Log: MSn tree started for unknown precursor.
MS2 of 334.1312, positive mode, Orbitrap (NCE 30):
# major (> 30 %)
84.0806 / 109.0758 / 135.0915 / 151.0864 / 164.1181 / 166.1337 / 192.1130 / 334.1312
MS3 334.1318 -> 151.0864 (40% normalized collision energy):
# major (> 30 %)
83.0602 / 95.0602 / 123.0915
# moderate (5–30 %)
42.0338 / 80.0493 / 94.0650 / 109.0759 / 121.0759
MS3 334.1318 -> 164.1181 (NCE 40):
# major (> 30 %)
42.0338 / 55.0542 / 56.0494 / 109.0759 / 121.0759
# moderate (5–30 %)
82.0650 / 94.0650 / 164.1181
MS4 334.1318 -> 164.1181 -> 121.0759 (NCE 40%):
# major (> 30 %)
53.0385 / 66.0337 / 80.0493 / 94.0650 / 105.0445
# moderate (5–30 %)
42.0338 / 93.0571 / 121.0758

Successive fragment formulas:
C17H21ClN3O2+ -(C8H7ClO2)-> C9H14N3+ -(C2H5N)-> C7H9N2+
Question: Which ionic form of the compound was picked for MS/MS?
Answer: [M+H]+
Question: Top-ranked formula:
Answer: C17H20ClN3O2
Question: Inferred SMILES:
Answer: Cn1cc(C2CCN(C(=O)COc3ccccc3Cl)CC2)cn1
